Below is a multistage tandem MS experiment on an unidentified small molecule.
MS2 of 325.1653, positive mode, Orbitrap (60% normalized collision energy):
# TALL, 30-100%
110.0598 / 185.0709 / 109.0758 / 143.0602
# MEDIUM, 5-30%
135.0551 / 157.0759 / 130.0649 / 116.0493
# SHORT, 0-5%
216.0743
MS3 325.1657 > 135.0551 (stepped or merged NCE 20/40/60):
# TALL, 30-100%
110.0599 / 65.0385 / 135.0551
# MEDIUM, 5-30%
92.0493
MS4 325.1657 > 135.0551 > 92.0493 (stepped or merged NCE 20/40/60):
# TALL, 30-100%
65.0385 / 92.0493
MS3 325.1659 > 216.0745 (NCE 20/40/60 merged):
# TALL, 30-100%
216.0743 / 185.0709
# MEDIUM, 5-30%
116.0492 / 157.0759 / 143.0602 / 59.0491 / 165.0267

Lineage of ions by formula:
C18H21N4O2+ -(C11H14N2O)-> C7H7N2O+ -(CHNO)-> C6H6N+
Adduct: [M+H]+
Formula: C18H20N4O2
Smiles: COCCn1cc(NC(=O)NCc2ccccn2)c2ccccc21
